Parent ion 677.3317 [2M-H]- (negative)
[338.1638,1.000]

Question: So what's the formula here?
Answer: C18H21N5O2
Question: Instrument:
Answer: Bruker timsTOF Pro 2
Question: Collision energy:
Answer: 40 eV
Question: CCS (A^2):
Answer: 259.9
